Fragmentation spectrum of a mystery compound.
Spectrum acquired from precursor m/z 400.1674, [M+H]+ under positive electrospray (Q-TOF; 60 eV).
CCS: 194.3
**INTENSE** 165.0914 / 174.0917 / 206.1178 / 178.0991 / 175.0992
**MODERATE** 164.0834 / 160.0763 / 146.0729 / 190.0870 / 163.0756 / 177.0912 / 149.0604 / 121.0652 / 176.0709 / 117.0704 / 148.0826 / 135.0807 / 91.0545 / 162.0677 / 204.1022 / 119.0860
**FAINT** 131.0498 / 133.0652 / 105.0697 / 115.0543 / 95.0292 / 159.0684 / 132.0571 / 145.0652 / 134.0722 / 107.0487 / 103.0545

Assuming [M+H]+, what neutral mass results? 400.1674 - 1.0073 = 399.1601 Da.
Mass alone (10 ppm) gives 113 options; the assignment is C21H22FN3O4, error +1.7 ppm, RDBE 12.
Fragments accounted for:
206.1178 C12H16NO2+, loss of C9H7FN2O2
177.0912 C11H13O2+, loss of C10H10FN3O2
175.0992 C11H13NO+, loss of C10H10FN2O3
174.0917 C11H12NO+, loss of C10H11FN2O3
165.0914 C10H13O2+, loss of C11H10FN3O2
163.0756 C10H11O2+, loss of C11H12FN3O2
121.0652 C8H9O+, loss of C13H14FN3O3; methoxybenzyl
Fragment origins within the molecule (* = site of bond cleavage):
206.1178 *CN1CCc2cc(OC)c(OC)cc2C1
177.0912 *CCc1cc(OC)c(OC)cc1C*
Candidate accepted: COc1cc2c(cc1OC)CN(Cc1nc(COc3ccc(F)cc3)no1)CC2, C21H22FN3O4.
